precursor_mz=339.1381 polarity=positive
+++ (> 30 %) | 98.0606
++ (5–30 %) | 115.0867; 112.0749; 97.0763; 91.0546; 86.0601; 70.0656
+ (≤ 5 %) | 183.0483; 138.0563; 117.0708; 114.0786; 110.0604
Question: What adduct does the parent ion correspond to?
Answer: [M+H]+
Question: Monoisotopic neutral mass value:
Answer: 338.1300
Question: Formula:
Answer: C16H22N2O4S
Question: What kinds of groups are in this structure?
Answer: amide, sulfone, benzene ring, pyrrolidine
Question: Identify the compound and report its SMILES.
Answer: NC(=O)C1CCN(C(=O)CS(=O)(=O)CCCc2ccccc2)C1
Question: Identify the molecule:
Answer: 1-[2-(3-phenylpropanesulfonyl)acetyl]pyrrolidine-3-carboxamide
Question: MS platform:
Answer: Bruker timsTOF Pro 2
Question: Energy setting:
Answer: 40 eV
Question: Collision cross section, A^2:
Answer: 174.1
